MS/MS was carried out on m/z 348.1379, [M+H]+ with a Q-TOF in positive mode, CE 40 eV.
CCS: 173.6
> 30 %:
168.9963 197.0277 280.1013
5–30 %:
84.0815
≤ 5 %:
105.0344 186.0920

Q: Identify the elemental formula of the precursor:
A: C17H22N3O3S+
Q: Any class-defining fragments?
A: 105.0344 = benzoyl
Q: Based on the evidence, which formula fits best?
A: C17H21N3O3S
Q: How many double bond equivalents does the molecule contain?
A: 9
Q: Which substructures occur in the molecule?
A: amide, benzene ring, pyrrolidine, pyrazole
Q: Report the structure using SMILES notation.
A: CCS(=O)(=O)c1ccccc1C(=O)N1CCCC1Cn1cccn1
